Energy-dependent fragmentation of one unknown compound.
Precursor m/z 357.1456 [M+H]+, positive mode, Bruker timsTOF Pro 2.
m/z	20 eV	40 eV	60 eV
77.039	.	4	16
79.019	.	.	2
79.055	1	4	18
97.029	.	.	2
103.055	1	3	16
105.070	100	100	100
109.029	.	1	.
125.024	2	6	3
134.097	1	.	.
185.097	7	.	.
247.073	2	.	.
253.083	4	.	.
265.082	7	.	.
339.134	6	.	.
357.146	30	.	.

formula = C19H20N2O5
smiles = Cc1ccc(CN2CC(C(=O)NCc3ccc(C(=O)O)o3)CC2=O)cc1
